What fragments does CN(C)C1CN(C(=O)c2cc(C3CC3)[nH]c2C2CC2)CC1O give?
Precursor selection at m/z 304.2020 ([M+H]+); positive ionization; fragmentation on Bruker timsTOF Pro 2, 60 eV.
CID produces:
Dominant (>30%)	146.0968	131.0730	130.0654	118.0652	117.0577	105.0576	91.0547
Intermediate (5-30%)	145.0884	144.0807	129.0692	128.0633	127.0556	104.0501	103.0544	80.0498	77.0388
